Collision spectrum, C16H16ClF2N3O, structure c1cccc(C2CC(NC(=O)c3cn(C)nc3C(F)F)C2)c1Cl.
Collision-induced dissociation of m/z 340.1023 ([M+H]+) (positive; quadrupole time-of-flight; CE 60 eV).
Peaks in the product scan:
# BIG PEAKS [above 30% of base peak]
115.055 [C9H7+],125.016 [C7H6Cl+],128.062,129.070 [C10H9+],130.078 [C5H9FN3+]
# MID-SIZE PEAKS [5-30%]
89.039,127.055 [C10H7+],136.051 [C6H6N3O+]
